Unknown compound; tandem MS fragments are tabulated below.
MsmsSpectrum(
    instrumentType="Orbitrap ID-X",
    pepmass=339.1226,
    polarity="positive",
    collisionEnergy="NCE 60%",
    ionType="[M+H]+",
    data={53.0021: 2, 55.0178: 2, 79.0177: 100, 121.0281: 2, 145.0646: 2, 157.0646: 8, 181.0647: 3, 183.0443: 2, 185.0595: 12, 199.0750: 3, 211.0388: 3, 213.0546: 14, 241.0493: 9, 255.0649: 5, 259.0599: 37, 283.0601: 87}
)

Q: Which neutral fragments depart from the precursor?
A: C4H8 (butene) to 283.0601
Q: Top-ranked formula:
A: C20H18O5
Q: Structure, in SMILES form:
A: CC(C)=CCc1c(O)cc(O)c2c(=O)c(-c3ccc(O)cc3)coc12
Q: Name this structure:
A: Lupiwighteone
Q: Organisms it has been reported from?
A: Glycyrrhiza uralensis, Vigna angularis, Glycyrrhiza inflata, Glycyrrhiza glabra and others
